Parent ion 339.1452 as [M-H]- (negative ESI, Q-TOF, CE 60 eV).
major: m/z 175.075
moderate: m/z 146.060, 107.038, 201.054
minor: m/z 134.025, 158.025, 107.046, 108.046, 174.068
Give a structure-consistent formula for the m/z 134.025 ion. C7H4NO2-. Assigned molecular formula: C18H20N4O3. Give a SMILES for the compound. COc1ccccc1NC(=O)Cc1c(C)nc2c(c1C)c(=O)[nH]n2C.
